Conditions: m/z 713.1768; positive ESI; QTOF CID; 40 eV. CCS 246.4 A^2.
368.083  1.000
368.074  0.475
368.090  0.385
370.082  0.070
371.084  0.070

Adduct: [2M+Na]+
Neutral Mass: 345.0947
Formula: C17H16FN3O2S
Precursor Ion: C34H32F2N6NaO4S2+
